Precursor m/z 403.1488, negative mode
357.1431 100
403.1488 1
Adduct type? [M+HCOO]-
Exact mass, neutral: 358.1504
Suggest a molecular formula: C17H21F3N2O3
Precursor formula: C18H22F3N2O5-
Resolved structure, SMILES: CC(=O)Nc1cc(C(=O)NC2CCC(CO)CC2)cc(C(F)(F)F)c1
MS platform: Orbitrap ID-X
Collision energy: 15% (normalized)
